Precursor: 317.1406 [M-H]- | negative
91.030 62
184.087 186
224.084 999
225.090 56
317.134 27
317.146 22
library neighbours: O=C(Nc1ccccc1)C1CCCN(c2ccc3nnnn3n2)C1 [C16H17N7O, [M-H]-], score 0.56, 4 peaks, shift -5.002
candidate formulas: C19H18N4O (-0.6 ppm), C16H19FN4O2 (-4.2 ppm), C13H23ClN4O3 (+6.3 ppm), C11H22F4N4S (-7.1 ppm); 39 CHNOPSFCl formulas within 10 ppm
formula: C19H18N4O
fragments: 224.084 C13H10N3O-; 184.087 C11H10N3-; 91.030 C5H3N2-
rdbe: 13
smiles: Cc1ccc(NC(=O)c2ccc(NCc3ccccn3)nc2)cc1
instrument: Bruker timsTOF Pro 2
collision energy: 40 eV
ccs: 189.4
